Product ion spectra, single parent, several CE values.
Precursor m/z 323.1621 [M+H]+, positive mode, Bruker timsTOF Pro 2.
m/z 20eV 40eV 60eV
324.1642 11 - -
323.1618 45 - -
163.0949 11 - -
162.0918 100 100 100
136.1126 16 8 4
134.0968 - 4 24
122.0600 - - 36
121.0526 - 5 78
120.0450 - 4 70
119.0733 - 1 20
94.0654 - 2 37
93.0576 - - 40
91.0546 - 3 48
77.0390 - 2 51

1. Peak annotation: 162.0918 C10H12NO+, 136.1126 C9H14N+, 134.0968 C9H12N+, 122.0600 C7H8NO+, 120.0450 C7H6NO+, 119.0733 C8H9N+, 94.0654 C6H8N+, 93.0576 C6H7N+
2. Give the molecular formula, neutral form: C17H18N6O
3. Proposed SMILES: Cc1cc(C(=O)Nc2cnn(-c3ncccn3)c2)c(C)n1C1CC1
